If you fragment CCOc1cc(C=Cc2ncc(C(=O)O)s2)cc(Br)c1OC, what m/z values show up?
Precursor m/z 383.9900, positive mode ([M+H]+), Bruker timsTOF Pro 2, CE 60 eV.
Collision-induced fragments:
strong (>30%): 339.928 [C12H7BrNO4S+] 276.033 [C13H10NO4S+] 274.018 [C13H8NO4S+] 261.010 246.023 [C12H8NO3S+] 234.021 233.015 230.027 [C12H8NO2S+] 218.027 217.020 202.033 174.037 173.030
medium (5-30%): 307.938 [C12H7BrNO2S+] 295.938 [C11H7BrNO2S+] 189.025
Collision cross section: 188.1
